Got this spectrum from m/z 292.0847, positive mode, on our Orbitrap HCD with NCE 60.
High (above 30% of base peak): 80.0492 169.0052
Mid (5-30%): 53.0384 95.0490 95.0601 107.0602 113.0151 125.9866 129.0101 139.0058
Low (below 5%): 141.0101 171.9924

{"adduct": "[M+H]+", "neutral_mass": "291.0775", "fragments": "169.0052 C8H6ClO2+, 107.0602 C6H7N2+, 80.0492 C5H6N+", "formula": "C14H14ClN3O2", "groups": "amide, methoxy, benzene ring, imidazole, aryl chloride", "smiles": "COc1cc(Cl)ccc1C(=O)N1CCc2nc[nH]c2C1", "name": "5-(4-CHLORO-2-METHOXYBENZOYL)-4,5,6,7-TETRAHYDRO-1H-IMIDAZO[4,5-C]PYRIDINE"}
